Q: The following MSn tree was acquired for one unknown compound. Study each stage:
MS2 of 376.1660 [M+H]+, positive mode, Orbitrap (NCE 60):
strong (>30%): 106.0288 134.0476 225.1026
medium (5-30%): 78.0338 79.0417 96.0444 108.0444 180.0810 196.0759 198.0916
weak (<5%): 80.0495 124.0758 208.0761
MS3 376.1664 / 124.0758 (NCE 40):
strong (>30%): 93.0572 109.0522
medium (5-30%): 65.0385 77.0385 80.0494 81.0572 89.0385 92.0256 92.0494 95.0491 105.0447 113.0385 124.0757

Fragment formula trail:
C22H22N3O3+, minus C15H12N2O2 gives C7H10NO+
What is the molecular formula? C22H21N3O3
SMILES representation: COc1ccc(NC(=O)C(Cc2ccccc2)NC(=O)c2cccnc2)cc1
